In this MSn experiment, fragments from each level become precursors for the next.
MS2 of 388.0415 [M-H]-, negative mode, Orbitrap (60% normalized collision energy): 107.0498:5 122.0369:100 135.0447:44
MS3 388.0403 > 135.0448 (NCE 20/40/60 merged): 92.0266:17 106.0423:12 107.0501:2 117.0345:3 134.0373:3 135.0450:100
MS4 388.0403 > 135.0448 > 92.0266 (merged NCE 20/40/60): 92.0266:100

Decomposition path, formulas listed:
C19H15ClNO4S- -(C11H8ClNO2S)-> C8H7O2- -(C2H3O)-> C6H4O-
Which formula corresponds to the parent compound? C19H16ClNO4S
Can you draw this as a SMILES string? Cc1cc(OCc2nc(-c3ccccc3Cl)cs2)ccc1OCC(=O)O
